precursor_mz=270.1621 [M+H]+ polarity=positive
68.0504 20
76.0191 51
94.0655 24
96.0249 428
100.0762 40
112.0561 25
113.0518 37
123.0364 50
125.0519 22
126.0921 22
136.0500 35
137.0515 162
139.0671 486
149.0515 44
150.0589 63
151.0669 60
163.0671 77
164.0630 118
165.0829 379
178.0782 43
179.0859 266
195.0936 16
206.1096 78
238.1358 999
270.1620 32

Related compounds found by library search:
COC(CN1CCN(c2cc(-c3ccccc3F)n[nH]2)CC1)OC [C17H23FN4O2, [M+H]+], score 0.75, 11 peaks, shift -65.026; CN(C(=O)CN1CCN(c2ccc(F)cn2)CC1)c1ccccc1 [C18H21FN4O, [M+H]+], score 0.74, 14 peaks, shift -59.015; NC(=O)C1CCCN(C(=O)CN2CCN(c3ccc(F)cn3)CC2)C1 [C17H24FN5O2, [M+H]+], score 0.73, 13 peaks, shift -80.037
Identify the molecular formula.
C13H20FN3O2
Which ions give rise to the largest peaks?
238.1358 C12H17FN3O+; 165.0829 C9H10FN2+; 139.0671 C7H8FN2+; 137.0515 C7H6FN2+; 96.0249 C5H3FN+
What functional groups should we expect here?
methoxy, tertiary amine, pyridine, piperazine, aryl fluoride
Translate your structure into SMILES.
COC(CN1CCN(c2ccc(F)cn2)CC1)OC
Instrument:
Bruker timsTOF Pro 2
CE:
20/40/60 eV combined
CCS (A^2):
160.4
